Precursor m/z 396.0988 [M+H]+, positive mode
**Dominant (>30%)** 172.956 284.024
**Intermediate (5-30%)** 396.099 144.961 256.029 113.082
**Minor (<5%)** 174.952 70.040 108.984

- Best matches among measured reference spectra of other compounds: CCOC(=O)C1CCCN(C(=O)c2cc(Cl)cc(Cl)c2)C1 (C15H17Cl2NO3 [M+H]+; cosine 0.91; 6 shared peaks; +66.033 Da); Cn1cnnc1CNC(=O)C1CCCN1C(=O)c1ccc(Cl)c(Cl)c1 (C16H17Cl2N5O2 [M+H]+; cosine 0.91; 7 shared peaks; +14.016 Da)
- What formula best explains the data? C17H19Cl2N5O2
- Annotate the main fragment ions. 284.024 C13H12Cl2NO2+, 256.029 C12H12Cl2NO+, 172.956 C7H3Cl2O+, 144.961 C6H3Cl2+, 113.082 C4H9N4+
- Structure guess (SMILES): CN(Cc1nnc[nH]1)C(=O)C1CCCN(C(=O)c2ccc(Cl)c(Cl)c2)C1
- Library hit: 1-(3,4-dichlorobenzoyl)-N-methyl-N-[(4H-1,2,4-triazol-3-yl)methyl]piperidine-3-carboxamide
- MS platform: Bruker timsTOF Pro 2
- Collision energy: stepped 20/40/60 eV
- CCS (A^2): 189.6
